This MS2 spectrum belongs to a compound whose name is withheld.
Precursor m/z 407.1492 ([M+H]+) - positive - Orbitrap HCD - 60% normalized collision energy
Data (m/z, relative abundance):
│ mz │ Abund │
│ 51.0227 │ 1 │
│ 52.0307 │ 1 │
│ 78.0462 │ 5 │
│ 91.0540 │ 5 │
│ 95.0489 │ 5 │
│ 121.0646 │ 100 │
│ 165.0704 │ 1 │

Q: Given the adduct [M+H]+, what is the neutral mass? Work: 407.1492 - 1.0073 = 406.1419 Da.
Candidates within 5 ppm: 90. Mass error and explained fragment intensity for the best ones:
C20H18F4N4O +0.6 ppm, 100%
C24H22O6 +0.7 ppm, 100%
C17H22N6O4S -1.0 ppm, 100%
C25H26OS2 -1.4 ppm, 100%
C21H23FO7 -2.1 ppm, 100%
Parsimony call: C24H22O6 (+0.7 ppm, RDBE 14) beats C25H26OS2, which covers the fragments equally but needs more heteroatom kinds.
Identify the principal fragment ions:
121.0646 C8H9O+, loss of C16H14O5; methoxybenzyl
95.0489 C6H7O+, loss of C18H16O5
91.0540 C7H7+, loss of C17H16O6; benzyl/tropylium
78.0462 C6H6+, loss of C18H17O6
Fragment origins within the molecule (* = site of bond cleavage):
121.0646 *Cc1ccc(OC)cc1
95.0489 *Oc1ccc(*)cc1
91.0540 *Cc1ccc(*)cc1
78.0462 *c1ccc(*)cc1
What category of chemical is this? Phenylpropanoids and polyketides > Coumarins and derivatives
Compound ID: Palomid 529; molecular formula C24H22O6; SMILES COc1ccc(COc2cc3oc(=O)c4cc(C(C)O)ccc4c3cc2OC)cc1
